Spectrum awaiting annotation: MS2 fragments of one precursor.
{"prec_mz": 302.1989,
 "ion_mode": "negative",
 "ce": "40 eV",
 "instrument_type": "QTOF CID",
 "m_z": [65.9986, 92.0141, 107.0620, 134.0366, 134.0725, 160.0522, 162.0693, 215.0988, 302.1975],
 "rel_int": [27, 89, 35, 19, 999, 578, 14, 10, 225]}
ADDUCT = [M-H]-
FORMULA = C16H25N5O
SMILES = CC(C)C1CN(C)CCN1C(=O)Nc1cnc(C2CC2)nc1
